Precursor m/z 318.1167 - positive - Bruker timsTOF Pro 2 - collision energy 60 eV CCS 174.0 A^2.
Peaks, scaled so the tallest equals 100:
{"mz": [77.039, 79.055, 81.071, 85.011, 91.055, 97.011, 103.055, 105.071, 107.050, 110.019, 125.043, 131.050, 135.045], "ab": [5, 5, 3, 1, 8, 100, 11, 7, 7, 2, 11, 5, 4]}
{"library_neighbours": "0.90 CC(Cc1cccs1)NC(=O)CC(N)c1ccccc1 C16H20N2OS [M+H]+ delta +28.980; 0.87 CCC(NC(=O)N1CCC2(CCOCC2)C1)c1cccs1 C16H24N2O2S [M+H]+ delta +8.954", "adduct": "[M+H]+", "neutral_mass": "317.1086", "formula": "C17H19NO3S", "diagnostic_ions": "91.055 = benzyl/tropylium, 77.039 = phenyl", "smiles": "CC(Cc1cccs1)NC(=O)CCc1ccc(C(=O)O)cc1"}
